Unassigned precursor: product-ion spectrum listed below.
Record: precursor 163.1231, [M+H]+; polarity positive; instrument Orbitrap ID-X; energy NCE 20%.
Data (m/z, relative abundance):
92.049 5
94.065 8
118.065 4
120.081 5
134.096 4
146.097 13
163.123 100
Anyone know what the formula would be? C10H14N2. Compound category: Alkaloids and derivatives. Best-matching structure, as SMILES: c1cncc(C2CCCCN2)c1. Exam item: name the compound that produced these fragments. 3-(piperidin-2-yl)pyridine.
